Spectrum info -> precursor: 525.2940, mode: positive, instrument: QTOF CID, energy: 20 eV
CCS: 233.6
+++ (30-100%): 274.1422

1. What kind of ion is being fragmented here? [2M+Na]+
2. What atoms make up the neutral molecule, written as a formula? C14H21NO3
